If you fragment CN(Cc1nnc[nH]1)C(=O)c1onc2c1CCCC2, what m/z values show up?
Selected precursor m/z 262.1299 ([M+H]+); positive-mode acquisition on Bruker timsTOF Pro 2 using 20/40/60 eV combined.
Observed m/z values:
(262.131) 1000 = C12H16N5O2+
(234.136) 141 = C11H16N5O+
(219.088) 245 = C10H11N4O2+
(181.098) 437 = C9H13N2O2+
(150.056) 706 = C8H8NO2+
(139.062) 142 = C5H7N4O+
(124.076) 56 = C7H10NO+
(122.060) 310 = C7H8NO+
(113.083) 200 = C4H9N4+
(94.065) 157 = C6H8N+
(82.040) 448 = C3H4N3+
(81.034) 44
(80.013) 346 = C4H2NO+
(77.039) 63
(70.040) 94 = C2H4N3+
(67.055) 60
Collision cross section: 164.3
